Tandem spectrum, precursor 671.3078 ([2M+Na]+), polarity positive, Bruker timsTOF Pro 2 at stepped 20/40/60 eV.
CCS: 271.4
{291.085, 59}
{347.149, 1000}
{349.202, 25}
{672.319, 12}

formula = C18H20N4O2
fragments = 291.085 C14H12N4NaO2+
groups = benzene ring; pyrazole
smiles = Cc1cc(-c2nc(-c3ccc4c(c3)CCO4)no2)nn1C(C)(C)C
